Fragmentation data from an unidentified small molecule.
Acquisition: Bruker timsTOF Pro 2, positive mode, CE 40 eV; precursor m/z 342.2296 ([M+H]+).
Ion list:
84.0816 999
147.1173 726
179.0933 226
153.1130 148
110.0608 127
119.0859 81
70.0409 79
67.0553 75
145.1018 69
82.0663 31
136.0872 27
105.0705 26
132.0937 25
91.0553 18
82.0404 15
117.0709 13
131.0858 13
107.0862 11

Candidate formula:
C19H27N5O
2D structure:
Cc1cc(C)c(CCNC(=O)N2CCC(n3cncn3)CC2)c(C)c1
Common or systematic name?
4-(1H-1,2,4-triazol-1-yl)-N-[2-(2,4,6-trimethylphenyl)ethyl]piperidine-1-carboxamide
